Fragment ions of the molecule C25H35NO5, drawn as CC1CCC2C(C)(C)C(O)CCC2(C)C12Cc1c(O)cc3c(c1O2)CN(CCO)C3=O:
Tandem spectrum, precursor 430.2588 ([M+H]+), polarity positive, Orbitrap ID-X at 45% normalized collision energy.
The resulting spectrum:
# m/z;RelativeIntensity [%]
95.086;7
187.076;10
189.164;6
191.179;8
204.066;8
222.076;100
234.076;6
246.076;6
260.092;37
262.107;13
274.107;9
412.248;28
